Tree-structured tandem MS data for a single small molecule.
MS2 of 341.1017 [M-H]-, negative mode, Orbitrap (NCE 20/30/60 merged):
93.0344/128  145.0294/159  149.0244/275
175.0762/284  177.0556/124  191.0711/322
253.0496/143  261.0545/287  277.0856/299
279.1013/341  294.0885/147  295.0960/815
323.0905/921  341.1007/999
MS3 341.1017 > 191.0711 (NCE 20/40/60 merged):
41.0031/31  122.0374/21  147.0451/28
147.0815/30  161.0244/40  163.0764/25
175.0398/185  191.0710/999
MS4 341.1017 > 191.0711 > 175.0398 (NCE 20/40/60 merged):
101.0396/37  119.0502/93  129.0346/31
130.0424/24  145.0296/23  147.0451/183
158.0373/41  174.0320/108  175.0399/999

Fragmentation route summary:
C19H17O6- -(C8H6O3)-> C11H11O3- -(CH4)-> C10H7O3-
State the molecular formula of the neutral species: C19H18O6
What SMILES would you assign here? CC1CC(=O)C2=C(C1)C1OC1C1(O)C2C(=O)c2cccc(O)c2C1O
